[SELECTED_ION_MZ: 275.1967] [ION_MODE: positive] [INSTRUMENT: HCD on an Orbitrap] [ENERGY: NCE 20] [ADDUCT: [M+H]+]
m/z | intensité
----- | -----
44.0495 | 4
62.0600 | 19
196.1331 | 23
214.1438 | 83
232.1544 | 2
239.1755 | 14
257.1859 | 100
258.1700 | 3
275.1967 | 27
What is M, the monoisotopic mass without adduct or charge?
274.1893
Best-fit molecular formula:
C13H26N2O4
Precursor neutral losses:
H2O (water) to 257.1859
What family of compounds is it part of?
Amines
Functional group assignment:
amide; alcohol; long alkyl chain
Suggested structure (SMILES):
C(O)CNC(=O)CCCCCCCC(=O)NCCO
Name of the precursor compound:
Adelmidrol
